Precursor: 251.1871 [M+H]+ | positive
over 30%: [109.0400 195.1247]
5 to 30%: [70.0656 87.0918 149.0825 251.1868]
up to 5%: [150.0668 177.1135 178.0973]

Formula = C13H22N4O
Fragments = 195.1247 C9H15N4O+, 149.0825 C7H9N4+, 109.0400 C5H5N2O+, 87.0918 C4H11N2+, 70.0656 C4H8N+
Diagnostic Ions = 70.0656 = pyrrolinium (proline/pyrrolidine immonium)
Smiles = C(=O)(c1cc(C)n(C(C)(C)C)n1)N1CCC(N)C1
Instrument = Bruker timsTOF Pro 2
Collision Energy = 20/40/60 eV combined
Ccs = 160.3
